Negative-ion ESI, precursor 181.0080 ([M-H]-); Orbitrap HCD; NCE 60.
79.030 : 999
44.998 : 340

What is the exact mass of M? 182.0150. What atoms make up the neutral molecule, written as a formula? C7H6N2O2S. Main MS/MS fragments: 44.998 CHO2-. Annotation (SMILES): Cc1nc2sccn2c1C(=O)O.
